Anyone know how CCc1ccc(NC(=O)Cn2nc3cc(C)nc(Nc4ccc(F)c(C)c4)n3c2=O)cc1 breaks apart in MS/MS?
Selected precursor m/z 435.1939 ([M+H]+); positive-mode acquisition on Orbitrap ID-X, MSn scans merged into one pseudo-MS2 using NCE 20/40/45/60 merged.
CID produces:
#1 43.0291, int 7
#2 67.0290, int 23
#3 83.0603, int 7
#4 89.0385, int 7
#5 90.0464, int 14
#6 108.0556, int 21
#7 109.0396, int 5
#8 117.0573, int 19
#9 126.0662, int 5
#10 145.0522, int 34
#11 160.0757, int 48
#12 201.0697, int 7
#13 216.0932, int 47
#14 231.1040, int 10
#15 233.1197, int 49
#16 257.0832, int 62
#17 258.0909, int 38
#18 259.0988, int 100
#19 286.1100, int 14
#20 435.1945, int 36
